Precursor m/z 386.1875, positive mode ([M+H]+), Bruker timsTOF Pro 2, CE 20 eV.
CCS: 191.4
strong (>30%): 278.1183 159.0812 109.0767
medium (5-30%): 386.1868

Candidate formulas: C13H25F6N3O3 (+0.6 ppm), C12H27N5O9 (-1.7 ppm), C24H23N3O2 (+3.1 ppm), C13H31N5O4S2 (-4.0 ppm), C17H28N3O5P (+9.3 ppm); 76 CHNOPSFCl formulas within 10 ppm. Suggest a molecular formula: C24H23N3O2. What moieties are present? amide; benzene ring; pyridine. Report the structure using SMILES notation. O=C(Nc1ccccc1C(=O)NCc1cccnc1)c1ccc(C2CCC2)cc1.
